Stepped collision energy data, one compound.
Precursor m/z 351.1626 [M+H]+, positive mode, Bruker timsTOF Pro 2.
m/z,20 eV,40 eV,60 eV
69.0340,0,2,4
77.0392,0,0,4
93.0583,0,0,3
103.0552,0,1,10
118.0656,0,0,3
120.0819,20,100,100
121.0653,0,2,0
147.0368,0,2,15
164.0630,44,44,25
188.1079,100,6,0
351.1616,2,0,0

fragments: 188.1079 C12H14NO+, 164.0630 C8H7FN3+, 147.0368 C8H4FN2+
formula: C20H19FN4O
smiles: C1CC1C(=O)Nc1ccc(C(C)Nc2ncnc3c(F)cccc23)cc1
